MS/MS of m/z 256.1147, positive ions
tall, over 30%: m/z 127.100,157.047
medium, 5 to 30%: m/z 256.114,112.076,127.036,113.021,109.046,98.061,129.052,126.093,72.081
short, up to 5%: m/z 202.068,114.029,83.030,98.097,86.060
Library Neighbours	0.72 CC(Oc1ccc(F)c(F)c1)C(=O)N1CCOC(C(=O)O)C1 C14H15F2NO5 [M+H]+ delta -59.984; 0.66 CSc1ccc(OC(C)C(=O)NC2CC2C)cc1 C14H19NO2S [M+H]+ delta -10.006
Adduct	[M+H]+
Neutral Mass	255.1071
Formula	C13H15F2NO2
Precursor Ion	C13H16F2NO2+
Fragments	157.047 C8H7F2O+, 127.100 C7H13NO+, 127.036 C7H5F2+, 113.021 C6H3F2+, 112.076 C6H10NO+
Smiles	CC(Oc1ccc(F)c(F)c1)C(=O)NCC1CC1
Instrument	Bruker timsTOF Pro 2
Collision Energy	20/40/60 eV combined
Ccs	157.3
